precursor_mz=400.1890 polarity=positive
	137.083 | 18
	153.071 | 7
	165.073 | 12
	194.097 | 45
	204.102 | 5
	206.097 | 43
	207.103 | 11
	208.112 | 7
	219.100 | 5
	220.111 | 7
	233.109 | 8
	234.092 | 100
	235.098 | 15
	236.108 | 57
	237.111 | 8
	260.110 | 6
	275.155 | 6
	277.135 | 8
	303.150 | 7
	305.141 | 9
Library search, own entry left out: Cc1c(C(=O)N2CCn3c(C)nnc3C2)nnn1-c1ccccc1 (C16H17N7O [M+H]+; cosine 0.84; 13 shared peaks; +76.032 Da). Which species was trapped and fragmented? [M+H]+. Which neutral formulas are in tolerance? C22H21N7O (+2.4 ppm), C18H26FN3O6 (+2.9 ppm), C14H31ClN5O4P (+3.8 ppm), C20H31Cl2N3O (-6.7 ppm), C14H28F2N5O4P (-7.5 ppm); 86 CHNOPSFCl formulas within 10 ppm. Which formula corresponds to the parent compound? C22H21N7O. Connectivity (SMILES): Cc1c(C(=O)N2CCn3cnnc3C2C)nnn1-c1ccc(-c2ccccc2)cc1. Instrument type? Bruker timsTOF Pro 2. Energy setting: 40 eV. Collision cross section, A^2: 212.2.
